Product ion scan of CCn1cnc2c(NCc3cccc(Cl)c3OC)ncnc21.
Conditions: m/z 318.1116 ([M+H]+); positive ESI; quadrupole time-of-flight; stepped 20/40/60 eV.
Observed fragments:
abundant (over 30%)	125.0158,155.0265,318.1123
less abundant (5 to 30%)	89.0393 [C7H5+],91.0550 [C7H7+],99.0003 [C5H4Cl+],127.0241
low abundance (up to 5%)	119.0457,148.0626,176.0936
